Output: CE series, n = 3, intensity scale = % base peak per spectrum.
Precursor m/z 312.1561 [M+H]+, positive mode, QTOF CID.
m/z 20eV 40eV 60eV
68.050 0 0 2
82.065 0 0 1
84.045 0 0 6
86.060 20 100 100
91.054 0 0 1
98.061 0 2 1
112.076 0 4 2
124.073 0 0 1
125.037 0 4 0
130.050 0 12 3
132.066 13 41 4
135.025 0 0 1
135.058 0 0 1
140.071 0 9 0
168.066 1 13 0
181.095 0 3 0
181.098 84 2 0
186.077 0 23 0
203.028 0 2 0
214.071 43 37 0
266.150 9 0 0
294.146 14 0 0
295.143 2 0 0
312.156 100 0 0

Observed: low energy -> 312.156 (C14H22N3O5+) base peak; high energy -> 86.060 (C4H8NO+) base peak.
{"formula": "C14H21N3O5", "smiles": "C(=O)(O)C1COCCN1C(=O)CCc1nc(C(C)(C)C)no1"}
